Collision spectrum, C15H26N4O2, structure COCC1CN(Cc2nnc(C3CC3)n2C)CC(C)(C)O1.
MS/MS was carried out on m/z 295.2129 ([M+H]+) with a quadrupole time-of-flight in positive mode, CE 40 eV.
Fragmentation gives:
84.081 | 7%; 85.089 | 9%; 88.076 | 2%; 98.097 | 16%; 100.077 | 2%; 114.092 | 6%; 116.071 | 2%; 122.097 | 2%; 127.100 | 4%; 129.092 | 2%; 140.108 | 8%; 144.139 | 5%; 157.110 | 3%; 172.134 | 100%.
CCS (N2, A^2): 172.3
